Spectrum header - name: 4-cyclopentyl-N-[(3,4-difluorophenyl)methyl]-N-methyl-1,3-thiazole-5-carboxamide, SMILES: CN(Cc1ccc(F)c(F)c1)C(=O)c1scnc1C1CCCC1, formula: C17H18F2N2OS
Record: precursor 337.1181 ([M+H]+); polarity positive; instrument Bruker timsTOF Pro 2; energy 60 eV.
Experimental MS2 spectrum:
{"moz": [77.039,91.055,101.020,107.030,112.022,127.036,151.036,152.050,164.044,167.027,177.051], "i": [0.06,0.07,0.08,0.05,0.06,1.00,0.06,0.03,0.03,0.05,0.05], "assignment": ["C6H5+","","","C7H4F+","C5H6NS+","C7H5F2+","","","","C7H7N2OS+",""]}
CCS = 177.6
